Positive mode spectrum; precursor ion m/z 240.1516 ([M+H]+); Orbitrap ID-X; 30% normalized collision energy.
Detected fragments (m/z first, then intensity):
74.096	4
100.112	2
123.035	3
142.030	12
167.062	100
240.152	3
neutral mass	239.1434
neutral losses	C4H11N (diethylamine) to 167.062
formula	C12H18FN3O
groups	amide; tertiary amine; pyridine; aryl fluoride
smiles	CCN(CC)CCNC(=O)c1ccc(F)cn1
name	Melanin probe-1
